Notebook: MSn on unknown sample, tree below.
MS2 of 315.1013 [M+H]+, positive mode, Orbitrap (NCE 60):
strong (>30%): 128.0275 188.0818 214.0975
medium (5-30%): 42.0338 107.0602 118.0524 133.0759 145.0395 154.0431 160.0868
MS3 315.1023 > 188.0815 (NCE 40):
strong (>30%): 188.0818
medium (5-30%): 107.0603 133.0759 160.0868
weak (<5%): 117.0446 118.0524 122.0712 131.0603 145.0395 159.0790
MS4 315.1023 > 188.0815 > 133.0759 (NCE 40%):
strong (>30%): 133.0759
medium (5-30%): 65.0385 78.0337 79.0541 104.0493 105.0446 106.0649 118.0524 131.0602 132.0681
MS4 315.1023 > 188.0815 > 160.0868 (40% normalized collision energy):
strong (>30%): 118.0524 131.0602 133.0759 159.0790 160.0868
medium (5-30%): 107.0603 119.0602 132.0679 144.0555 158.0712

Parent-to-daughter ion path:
C14H15N6OS+ -(C4H5N3S)-> C10H10N3O+ -(C2HNO)-> C8H9N2+
C14H15N6OS+ -(C4H5N3S)-> C10H10N3O+ -(CO)-> C9H10N3+
Question: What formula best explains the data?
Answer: C14H14N6OS
Question: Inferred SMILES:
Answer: c1coc(-c2ccc(N3CCN(c4nncs4)CC3)nn2)c1
